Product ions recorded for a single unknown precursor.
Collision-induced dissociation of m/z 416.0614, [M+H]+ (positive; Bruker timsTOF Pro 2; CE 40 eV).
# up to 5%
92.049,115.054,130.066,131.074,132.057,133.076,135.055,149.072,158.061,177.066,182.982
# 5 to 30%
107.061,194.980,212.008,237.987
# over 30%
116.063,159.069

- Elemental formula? C19H18BrN3O3
- SMILES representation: CC(=O)Nc1ccc(NC(=O)C(=O)N2CCc3cc(Br)ccc3C2)cc1
